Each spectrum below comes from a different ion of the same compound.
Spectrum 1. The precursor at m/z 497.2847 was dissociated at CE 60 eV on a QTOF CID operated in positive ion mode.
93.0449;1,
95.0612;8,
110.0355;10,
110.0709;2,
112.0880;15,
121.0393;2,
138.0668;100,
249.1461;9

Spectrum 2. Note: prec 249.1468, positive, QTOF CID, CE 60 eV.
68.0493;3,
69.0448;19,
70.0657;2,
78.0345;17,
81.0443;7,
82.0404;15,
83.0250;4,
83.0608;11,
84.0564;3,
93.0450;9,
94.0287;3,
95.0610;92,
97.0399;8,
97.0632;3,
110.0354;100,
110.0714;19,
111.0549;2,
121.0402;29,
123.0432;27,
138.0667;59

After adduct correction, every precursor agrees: 248.1387 from 497.2847 as [2M+H]+, 248.1395 from 249.1468 as [M+H]+.
1. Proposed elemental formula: C11H16N6O
2. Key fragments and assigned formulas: from the [M+H]+ precursor, 138.0667 C6H8N3O+; 121.0402 C6H5N2O+; 110.0354 C4H4N3O+; 95.0610 C5H7N2+; 69.0448 C3H5N2+
3. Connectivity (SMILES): c1nn(CC)cc1NC(=O)Nc1c(C)n[nH]c1C
4. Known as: 1-(3,5-dimethyl-1H-pyrazol-4-yl)-3-(1-ethyl-1H-pyrazol-4-yl)urea
